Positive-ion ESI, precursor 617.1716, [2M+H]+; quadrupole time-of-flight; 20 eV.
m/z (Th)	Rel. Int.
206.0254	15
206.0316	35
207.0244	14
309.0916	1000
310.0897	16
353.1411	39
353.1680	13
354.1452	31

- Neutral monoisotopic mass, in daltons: 308.0831
- Molecular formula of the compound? C14H16N2O4S
